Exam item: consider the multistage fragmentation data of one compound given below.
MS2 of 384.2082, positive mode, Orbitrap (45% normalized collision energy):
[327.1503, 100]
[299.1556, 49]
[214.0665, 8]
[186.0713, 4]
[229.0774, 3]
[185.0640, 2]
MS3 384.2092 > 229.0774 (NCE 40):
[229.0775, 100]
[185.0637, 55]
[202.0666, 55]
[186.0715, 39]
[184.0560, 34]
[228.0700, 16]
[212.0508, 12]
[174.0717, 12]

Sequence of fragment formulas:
C22H27FN3O2+ -(C9H17NO)-> C13H10FN2O+
State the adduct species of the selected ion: [M+H]+. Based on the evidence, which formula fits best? C22H26FN3O2. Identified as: Losmapimod. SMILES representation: Cc1c(F)cc(C(=O)NC2CC2)cc1-c1ccc(C(=O)NCC(C)(C)C)cn1.
